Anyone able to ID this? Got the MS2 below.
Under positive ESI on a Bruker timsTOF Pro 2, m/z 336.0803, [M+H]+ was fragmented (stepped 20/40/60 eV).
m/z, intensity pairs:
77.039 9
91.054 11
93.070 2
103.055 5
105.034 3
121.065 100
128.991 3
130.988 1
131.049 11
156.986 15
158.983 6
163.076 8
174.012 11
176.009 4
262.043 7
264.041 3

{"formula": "C17H15ClFNO3", "groups": "ester, amide, methoxy, benzene ring, aryl fluoride, aryl chloride", "smiles": "C(=O)(CC(NC(=O)c1cc(Cl)ccc1F)c1ccccc1)OC"}
